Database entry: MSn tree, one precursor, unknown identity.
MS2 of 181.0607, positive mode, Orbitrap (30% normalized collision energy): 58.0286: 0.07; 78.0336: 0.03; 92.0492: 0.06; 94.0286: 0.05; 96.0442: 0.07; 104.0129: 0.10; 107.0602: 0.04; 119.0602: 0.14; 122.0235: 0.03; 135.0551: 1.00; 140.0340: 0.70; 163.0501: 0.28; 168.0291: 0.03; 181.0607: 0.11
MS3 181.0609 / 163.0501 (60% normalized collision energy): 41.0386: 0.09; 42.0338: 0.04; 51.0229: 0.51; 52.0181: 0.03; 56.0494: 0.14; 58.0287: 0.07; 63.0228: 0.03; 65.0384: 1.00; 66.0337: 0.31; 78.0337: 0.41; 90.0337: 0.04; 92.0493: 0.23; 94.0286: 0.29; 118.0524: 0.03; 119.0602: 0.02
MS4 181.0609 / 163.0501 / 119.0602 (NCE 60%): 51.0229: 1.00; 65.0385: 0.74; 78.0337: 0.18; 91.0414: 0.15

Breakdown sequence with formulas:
C8H9N2O3+, minus H2O gives C8H7N2O2+, minus CO2 gives C7H7N2+
{"adduct": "[M+H]+", "formula": "C8H8N2O3", "smiles": "n1c(C(=O)O)cccc1C(=O)NC"}
